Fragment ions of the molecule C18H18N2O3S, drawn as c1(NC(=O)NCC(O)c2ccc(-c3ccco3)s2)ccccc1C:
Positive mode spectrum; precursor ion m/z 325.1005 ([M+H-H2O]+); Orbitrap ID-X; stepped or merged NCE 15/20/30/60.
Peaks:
	mz 192.0475 abund 1.000 C10H10NOS+
	mz 130.0648 abund 0.170
	mz 159.0677 abund 0.133 C10H9NO+
	mz 147.0260 abund 0.106 C9H7S+
	mz 325.1001 abund 0.083 C18H17N2O2S+
	mz 131.0488 abund 0.048
	mz 108.0803 abund 0.047 C7H10N+
	mz 149.0291 abund 0.043
	mz 131.0727 abund 0.043
	mz 163.0449 abund 0.034 C9H9NS+
	mz 163.0211 abund 0.034 C9H7OS+
	mz 137.0417 abund 0.029 C8H9S+
